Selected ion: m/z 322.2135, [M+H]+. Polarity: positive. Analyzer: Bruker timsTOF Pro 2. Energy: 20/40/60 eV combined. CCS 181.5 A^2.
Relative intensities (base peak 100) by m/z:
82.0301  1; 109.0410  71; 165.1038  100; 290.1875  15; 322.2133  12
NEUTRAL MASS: 321.2052
FORMULA: C17H27N3O3
RDBE: 6
GROUPS: ester, amide, methoxy, pyrazole
SMILES: COC(=O)C1CCCCC1NC(=O)c1cnn(CC(C)C)c1C
